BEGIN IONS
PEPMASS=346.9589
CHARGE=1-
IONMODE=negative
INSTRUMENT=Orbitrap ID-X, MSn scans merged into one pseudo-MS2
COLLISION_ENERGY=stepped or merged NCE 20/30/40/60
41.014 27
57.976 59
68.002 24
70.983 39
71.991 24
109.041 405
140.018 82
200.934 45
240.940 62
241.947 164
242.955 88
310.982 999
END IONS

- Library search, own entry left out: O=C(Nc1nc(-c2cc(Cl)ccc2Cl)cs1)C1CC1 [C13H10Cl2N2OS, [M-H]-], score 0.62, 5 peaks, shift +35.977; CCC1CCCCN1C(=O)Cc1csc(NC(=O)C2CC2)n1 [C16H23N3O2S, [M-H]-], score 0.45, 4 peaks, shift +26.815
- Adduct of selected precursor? [M+Cl]-
- Formulas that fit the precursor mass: C9H5N4O7P (-0.3 ppm), C13H10Cl2N2OS (+1.3 ppm), C11H8F4O2S2 (-2.2 ppm), C8H9FN2O6S2 (+2.9 ppm), C9H9ClO10 (+3.4 ppm); 41 CHNOPSFCl formulas within 5 ppm
- Formula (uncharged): C13H10Cl2N2OS
- Determine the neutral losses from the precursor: ClH (hydrogen chloride) to 310.982
- Which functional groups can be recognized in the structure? amide; benzene ring; thiazole; aryl chloride
- Structure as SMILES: O=C(Nc1nc(-c2ccc(Cl)c(Cl)c2)cs1)C1CC1
